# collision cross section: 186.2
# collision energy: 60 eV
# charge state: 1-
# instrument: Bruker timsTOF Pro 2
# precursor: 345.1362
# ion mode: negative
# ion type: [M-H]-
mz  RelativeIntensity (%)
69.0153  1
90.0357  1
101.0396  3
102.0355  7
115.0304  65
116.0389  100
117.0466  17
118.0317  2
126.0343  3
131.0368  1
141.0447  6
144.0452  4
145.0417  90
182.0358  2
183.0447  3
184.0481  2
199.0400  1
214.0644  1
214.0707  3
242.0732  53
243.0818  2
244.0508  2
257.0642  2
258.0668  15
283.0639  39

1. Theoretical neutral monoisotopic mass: 346.1430
2. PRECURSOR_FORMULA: C20H17N4O2-
3. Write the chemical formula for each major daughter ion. 283.0639 C17H7N4O-; 258.0668 C16H8N3O-; 242.0732 C16H8N3-; 145.0417 C8H5N2O-; 117.0466 C7H5N2-; 116.0389 C7H4N2-; 115.0304 C7H3N2-; 102.0355 C7H4N-
4. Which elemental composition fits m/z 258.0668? C16H8N3O-
5. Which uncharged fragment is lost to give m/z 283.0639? C3H10O
6. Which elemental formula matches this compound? C20H18N4O2
7. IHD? 14
8. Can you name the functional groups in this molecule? amide; nitrile; benzene ring
9. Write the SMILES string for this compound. n1[nH]c2ccccc2c(=O)c1C(=O)N(Cc1ccc(C#N)cc1)C(C)C
